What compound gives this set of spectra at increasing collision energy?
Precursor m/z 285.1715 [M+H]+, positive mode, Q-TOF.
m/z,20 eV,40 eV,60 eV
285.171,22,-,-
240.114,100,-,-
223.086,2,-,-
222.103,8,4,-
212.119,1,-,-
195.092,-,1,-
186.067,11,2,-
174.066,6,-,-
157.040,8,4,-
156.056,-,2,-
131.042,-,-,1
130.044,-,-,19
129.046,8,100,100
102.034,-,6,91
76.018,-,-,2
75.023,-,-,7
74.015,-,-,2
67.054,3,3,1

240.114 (C14H14N3O+) dominates at low energy and 129.046 (C8H5N2+) at high energy.
Formula: C16H20N4O
Smiles: CN(C)C(CNC(=O)c1cnc2ccccc2n1)C1CC1
